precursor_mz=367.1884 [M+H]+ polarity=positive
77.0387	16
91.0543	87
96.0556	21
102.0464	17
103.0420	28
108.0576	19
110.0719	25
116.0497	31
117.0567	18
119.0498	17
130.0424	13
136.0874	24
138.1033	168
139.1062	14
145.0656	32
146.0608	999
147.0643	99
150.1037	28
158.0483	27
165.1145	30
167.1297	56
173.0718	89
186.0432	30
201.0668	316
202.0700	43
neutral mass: 366.1804
formula: C19H22N6O2
fragments: 201.0668 C11H9N2O2+; 173.0718 C10H9N2O+; 167.1297 C8H15N4+; 165.1145 C8H13N4+; 138.1033 C7H12N3+; 91.0543 C7H7+
groups: amide, methoxy, benzene ring, piperidine, pyrazole
smiles: c1cc(OC)ccc1-c1cc(C(=O)N2CCCC(c3n[nH]c(C)n3)C2)[nH]n1
name: 1-[3-(4-methoxyphenyl)-1H-pyrazole-5-carbonyl]-3-(5-methyl-1H-1,2,4-triazol-3-yl)piperidine
instrument: Bruker timsTOF Pro 2
collision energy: 60 eV
ccs: 195.1
